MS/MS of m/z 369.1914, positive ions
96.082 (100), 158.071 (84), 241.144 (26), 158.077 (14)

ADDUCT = [M+Na]+
NEUTRAL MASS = 346.2005
FORMULA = C18H26N4O3
FRAGMENTS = 241.144 C14H17N4+; 158.071 C9H8N3+; 96.082 C6H10N+
GROUPS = amide; tertiary amine; pyridine; piperidine
SMILES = NC(=O)c1cccc(C(=O)NCC2CCN(C3CCOCC3)CC2)n1
INSTRUMENT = Bruker timsTOF Pro 2
COLLISION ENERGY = 40 eV
CCS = 193.6
